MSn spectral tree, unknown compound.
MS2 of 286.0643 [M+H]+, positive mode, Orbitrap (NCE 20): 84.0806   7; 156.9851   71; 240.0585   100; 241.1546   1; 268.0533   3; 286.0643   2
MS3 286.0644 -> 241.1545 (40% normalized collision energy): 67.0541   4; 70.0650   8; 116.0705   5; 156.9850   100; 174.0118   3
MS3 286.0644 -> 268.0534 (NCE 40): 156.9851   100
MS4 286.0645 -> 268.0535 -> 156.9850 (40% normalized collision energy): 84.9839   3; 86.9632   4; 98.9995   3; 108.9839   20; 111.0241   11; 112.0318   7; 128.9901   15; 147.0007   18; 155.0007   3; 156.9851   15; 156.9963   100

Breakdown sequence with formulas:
C13H14ClFNO3+ -(H2O)-> C13H12ClFNO2+ -(C6H9NO)-> C7H3ClFO+
Which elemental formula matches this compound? C13H13ClFNO3
Please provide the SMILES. O=C(NC1(C(=O)O)CCCC1)c1cccc(F)c1Cl
